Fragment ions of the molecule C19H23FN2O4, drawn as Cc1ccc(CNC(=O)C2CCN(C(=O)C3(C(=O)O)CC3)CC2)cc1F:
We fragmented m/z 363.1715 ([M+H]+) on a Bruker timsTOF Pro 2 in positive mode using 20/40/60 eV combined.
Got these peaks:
strong (>30%): 123.0613 [C8H8F+] 345.1615 [C19H22FN2O3+]
medium (5-30%): 112.0764 [C6H10NO+] 363.1717 [C19H24FN2O4+] 113.0239 251.1556 [C14H20FN2O+] 178.0871 97.0291
